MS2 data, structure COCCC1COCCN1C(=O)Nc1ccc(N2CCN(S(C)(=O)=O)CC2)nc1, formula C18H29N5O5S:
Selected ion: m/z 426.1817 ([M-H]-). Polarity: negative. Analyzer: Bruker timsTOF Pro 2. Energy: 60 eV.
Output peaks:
78.986 (82%) = CH3O2S-
104.989 (12%)
120.013 (100%) = C3H6NO2S-
120.057 (14%) = C6H6N3-
122.028 (32%) = C3H8NO2S-
133.041 (11%) = C7H5N2O-
133.065 (16%)
134.073 (25%) = C7H8N3-
160.052 (80%) = C8H6N3O-
177.115 (23%) = C9H13N4-
203.094 (17%) = C10H11N4O-
255.093 (15%)
